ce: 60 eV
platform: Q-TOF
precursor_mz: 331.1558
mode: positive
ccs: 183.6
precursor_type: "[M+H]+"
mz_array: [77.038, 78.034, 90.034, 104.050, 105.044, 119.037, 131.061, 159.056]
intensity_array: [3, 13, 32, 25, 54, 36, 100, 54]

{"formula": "C20H18N4O", "smiles": "C=CCN(Cc1ccc(C#N)cc1)C(=O)c1nc(C)n2ccccc12"}
